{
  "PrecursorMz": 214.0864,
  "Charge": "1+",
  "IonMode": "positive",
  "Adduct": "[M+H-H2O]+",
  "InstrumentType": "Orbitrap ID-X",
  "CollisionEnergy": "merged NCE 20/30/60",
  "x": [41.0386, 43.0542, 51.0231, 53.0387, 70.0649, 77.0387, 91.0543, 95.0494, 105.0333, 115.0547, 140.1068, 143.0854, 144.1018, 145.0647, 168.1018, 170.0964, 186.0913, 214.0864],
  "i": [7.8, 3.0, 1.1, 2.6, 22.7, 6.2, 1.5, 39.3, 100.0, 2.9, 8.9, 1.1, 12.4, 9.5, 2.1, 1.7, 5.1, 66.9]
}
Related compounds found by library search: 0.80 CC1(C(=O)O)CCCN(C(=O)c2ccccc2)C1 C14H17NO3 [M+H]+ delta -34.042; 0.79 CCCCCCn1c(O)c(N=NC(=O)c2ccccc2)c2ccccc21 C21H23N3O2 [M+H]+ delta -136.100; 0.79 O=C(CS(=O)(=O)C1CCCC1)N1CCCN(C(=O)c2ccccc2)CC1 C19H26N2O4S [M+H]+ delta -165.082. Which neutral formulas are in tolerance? C5H15ClFN5O2 (-0.6 ppm), C13H13NO3 (+0.6 ppm), C10H14FNO4 (-4.3 ppm); 7 CHNOPSFCl formulas within 5 ppm. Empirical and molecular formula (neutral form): C13H13NO3. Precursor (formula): C13H12NO2+. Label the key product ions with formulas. 145.0647 C10H9O+; 105.0333 C7H5O+; 95.0494 C6H7O+; 70.0649 C4H8N+; 41.0386 C3H5+. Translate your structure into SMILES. O=C(c1ccccc1)N1CC2CC1(C(=O)O)C2.
